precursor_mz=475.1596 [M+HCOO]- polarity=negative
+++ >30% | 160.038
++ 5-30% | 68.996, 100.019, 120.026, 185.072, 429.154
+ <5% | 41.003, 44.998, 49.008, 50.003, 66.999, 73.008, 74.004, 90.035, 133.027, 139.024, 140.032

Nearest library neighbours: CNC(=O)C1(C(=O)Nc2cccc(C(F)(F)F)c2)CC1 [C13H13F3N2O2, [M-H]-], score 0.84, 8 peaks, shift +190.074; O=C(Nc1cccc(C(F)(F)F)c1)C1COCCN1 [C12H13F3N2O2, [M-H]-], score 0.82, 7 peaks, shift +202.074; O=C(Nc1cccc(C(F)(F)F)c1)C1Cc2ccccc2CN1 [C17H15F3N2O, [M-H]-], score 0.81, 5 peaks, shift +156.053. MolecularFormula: C22H21F3N4O2. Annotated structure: c1cc(C)ccc1-c1ccc(=O)n(CCCNC(=O)Nc2cccc(C(F)(F)F)c2)n1. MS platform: Orbitrap ID-X, MSn scans merged into one pseudo-MS2. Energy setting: merged NCE 15/20/40/60.
